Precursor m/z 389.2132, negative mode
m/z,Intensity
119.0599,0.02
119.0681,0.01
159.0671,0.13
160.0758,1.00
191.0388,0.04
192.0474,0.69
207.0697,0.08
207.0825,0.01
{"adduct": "[M-H]-", "formula": "C19H30N6OS", "rdbe": "8", "smiles": "Cc1c(CC(=O)NCCCN2CCCCC2C)c(C)nc2nc(SC)nn12", "instrument": "Bruker timsTOF Pro 2", "collision_energy": "60 eV", "ccs": "189.5"}
